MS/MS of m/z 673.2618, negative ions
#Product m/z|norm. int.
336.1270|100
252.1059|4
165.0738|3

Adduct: [2M-H]-
Formula: C17H23NO4S
Major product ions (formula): 336.1270 C17H22NO4S-; 252.1059 C13H18NO2S-; 165.0738 C10H13S-
Substructures: carboxylic acid; amide; morpholine; thiophene
What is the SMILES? O=C(O)CC1CN(C(=O)C2(c3cccs3)CCCCC2)CCO1
Which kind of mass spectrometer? Bruker timsTOF Pro 2
Collision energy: 40 eV
CCS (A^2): 250.0
